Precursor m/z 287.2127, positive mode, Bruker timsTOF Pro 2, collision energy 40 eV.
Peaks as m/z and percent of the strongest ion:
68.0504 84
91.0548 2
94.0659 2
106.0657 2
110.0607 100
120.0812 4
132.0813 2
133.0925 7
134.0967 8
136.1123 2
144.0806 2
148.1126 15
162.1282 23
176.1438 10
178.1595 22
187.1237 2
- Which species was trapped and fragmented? [M+H]+
- what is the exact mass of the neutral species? 286.2045
- Assign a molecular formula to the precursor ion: C18H27N2O+
- What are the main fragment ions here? 162.1282 C11H16N+, 110.0607 C6H8NO+, 68.0504 C4H6N+
- What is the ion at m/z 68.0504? C4H6N+
- Proposed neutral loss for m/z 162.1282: C7H11NO
- What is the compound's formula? C18H26N2O
- Rings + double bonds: 7
- Key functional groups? aniline nitrogen; benzene ring
- Candidate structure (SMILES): Cc1noc(C)c1CNc1ccc(C(C)C)cc1C(C)C
